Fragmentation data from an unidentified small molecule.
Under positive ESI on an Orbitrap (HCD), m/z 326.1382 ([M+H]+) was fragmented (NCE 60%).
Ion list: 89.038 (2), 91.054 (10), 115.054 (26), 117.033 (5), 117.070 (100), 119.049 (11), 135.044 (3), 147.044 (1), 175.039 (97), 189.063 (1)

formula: C19H19NO4
smiles: COc1cccc2cc(C(=O)NCCC(O)c3ccccc3)oc12
